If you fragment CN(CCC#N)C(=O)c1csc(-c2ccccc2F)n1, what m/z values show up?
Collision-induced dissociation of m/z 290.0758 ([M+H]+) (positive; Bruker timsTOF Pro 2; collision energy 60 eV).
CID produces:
# m/e	INTENSITY	assignment
134.0410	100
107.0297	35
178.0132	31	C9H5FNS+
146.0409	23
151.0024	13
95.0297	12	C6H4F+
84.9748	11
139.0007	8
206.0071	5	C10H5FNOS+
114.0350	5
177.0049	3	C9H4FNS+
102.0346	2
158.0044	2
158.0087	2
127.0013	2
